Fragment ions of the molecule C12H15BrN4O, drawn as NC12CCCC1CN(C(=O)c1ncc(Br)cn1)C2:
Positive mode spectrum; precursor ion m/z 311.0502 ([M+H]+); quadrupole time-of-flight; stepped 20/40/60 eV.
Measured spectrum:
311.0508 | 999 "C12H16BrN4O+"; 295.0365 | 106; 294.0241 | 198 "C12H13BrN3O+"; 293.0401 | 83 "C12H14BrN4+"; 201.9613 | 154 "C5H5BrN3O+"; 184.9348 | 244 "C5H2BrN2O+"; 156.9399 | 688 "C4H2BrN2+"; 129.9288 | 48; 110.0970 | 745 "C7H12N+"; 93.0703 | 271 "C7H9+"; 91.0544 | 159 "C7H7+"; 81.0702 | 223 "C6H9+"; 80.0495 | 72 "C5H6N+"; 79.0549 | 57 "C6H7+"; 77.0388 | 196 "C6H5+"
